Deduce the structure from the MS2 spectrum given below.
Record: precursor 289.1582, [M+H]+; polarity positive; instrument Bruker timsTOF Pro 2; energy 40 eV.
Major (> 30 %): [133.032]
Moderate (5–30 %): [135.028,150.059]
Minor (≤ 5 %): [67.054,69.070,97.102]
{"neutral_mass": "288.1508", "precursor_ion": "C13H25N2O3S+", "fragments": "150.059 C5H12NO2S+; 133.032 C5H9O2S+; 97.102 C7H13+", "formula": "C13H24N2O3S", "rdbe": "3", "groups": "urea", "smiles": "CC1(CNC(=O)NCC2CCS(=O)(=O)C2)CCCC1"}
